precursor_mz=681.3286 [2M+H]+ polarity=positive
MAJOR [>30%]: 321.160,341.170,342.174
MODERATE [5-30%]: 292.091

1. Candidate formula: C17H22F2N2O3
2. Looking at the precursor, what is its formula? C34H45F4N4O6+
3. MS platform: Bruker timsTOF Pro 2
4. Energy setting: 20 eV
5. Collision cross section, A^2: 239.4
